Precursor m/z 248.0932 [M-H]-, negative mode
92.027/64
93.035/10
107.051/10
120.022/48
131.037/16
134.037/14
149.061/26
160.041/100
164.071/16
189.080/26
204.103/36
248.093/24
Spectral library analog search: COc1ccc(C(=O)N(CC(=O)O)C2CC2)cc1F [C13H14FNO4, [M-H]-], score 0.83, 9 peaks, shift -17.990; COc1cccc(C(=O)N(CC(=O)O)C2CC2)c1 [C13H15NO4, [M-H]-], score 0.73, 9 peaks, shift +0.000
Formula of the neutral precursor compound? C13H15NO4
For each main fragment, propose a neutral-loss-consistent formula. 204.103 C12H14NO2-, 189.080 C11H11NO2-, 160.041 C9H6NO2-, 120.022 C7H4O2-, 92.027 C6H4O-
Which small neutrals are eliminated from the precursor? CO2 (carbon dioxide) to 204.103
Structure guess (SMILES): COc1ccc(C(=O)N(CC(=O)O)C2CC2)cc1
Which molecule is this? 2-[N-cyclopropyl-1-(4-methoxyphenyl)formamido]acetic acid
Instrument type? Bruker timsTOF Pro 2
Collision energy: stepped 20/40/60 eV
Collision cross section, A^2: 161.8
